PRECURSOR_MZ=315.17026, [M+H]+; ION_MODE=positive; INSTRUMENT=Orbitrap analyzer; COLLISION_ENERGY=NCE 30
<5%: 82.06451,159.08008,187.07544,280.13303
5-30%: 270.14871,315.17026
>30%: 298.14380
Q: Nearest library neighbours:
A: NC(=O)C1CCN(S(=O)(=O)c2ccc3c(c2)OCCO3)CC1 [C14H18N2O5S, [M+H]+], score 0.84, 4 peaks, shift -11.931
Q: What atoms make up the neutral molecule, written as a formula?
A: C18H22N2O3
Q: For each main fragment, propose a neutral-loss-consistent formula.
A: 298.14380 C18H20NO3+; 280.13303 C18H18NO2+; 270.14871 C17H20NO2+
Q: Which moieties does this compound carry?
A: amide; tertiary amine; benzene ring; piperidine
Q: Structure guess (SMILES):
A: Cc1ccc2c(CN3CCC(C(N)=O)CC3)cc(=O)oc2c1C
